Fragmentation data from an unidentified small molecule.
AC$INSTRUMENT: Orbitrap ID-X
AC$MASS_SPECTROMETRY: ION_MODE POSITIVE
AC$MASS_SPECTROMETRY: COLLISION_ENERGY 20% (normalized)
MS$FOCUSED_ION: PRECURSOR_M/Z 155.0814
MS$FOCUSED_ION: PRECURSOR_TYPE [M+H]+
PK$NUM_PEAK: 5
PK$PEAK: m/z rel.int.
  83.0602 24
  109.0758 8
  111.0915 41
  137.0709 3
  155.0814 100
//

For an [M+H]+ ion, the uncharged species has mass 155.0814 - 1.0073 = 154.0741 Da.
Within 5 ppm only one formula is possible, C7H10N2O2, with an error of -0.7 ppm and RDBE 4.
Sub-formulas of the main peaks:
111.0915 C6H11N2+, loss of carbon dioxide (CO2)
109.0758 C6H9N2+, loss of formic acid (or H2O + CO) (CH2O2)
83.0602 C4H7N2+, loss of C3H4O2
Cleaved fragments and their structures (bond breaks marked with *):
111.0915 *c1cnn(C)c1CC
109.0758 *c1cnn(C)c1CC
83.0602 *c1cnn(C)c1*
The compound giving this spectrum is 5-ethyl-1-methyl-1H-pyrazole-4-carboxylic acid, C7H10N2O2, SMILES CCc1c(C(=O)O)cnn1C.
